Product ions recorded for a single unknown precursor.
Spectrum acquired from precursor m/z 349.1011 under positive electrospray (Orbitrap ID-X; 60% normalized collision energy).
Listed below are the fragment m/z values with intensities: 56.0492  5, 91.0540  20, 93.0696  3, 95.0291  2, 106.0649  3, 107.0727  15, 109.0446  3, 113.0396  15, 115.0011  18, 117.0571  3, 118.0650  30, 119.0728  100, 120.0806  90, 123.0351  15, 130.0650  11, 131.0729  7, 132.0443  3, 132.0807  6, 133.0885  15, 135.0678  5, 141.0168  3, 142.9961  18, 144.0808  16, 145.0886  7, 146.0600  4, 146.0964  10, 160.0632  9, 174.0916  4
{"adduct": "[M+H]+", "formula": "C17H17FN2O3S", "smiles": "O=S(=O)(NC1CCN(c2ccc(C)cc2)C1=O)c1cccc(F)c1", "name": "3-FLUORO-N-[1-(4-METHYLPHENYL)-2-OXOPYRROLIDIN-3-YL]BENZENE-1-SULFONAMIDE"}
